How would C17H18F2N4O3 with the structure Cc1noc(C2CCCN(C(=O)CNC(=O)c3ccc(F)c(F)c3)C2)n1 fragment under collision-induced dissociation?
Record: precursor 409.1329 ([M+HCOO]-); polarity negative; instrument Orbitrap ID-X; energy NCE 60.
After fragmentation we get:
Tall: 41.9981 [CNO-]	44.9977	99.0195 [C3H3N2O2-]	113.0204 | Medium: 96.0450 [C5H6NO-]	122.0481 [C6H6N2O-]	152.0312	196.0210
